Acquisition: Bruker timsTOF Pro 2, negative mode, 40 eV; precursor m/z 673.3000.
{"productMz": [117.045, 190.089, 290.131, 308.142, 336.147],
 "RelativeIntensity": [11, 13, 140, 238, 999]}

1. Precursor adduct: [2M-H]-
2. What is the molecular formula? C18H19N5O2
3. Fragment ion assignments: 336.147 C18H18N5O2-
4. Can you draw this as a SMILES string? CC(C)(C)c1ccc(O)c(NC(=O)c2cccc(-n3cnnn3)c2)c1
5. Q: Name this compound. N-(5-tert-butyl-2-hydroxyphenyl)-3-(1H-1,2,3,4-tetrazol-1-yl)benzamide
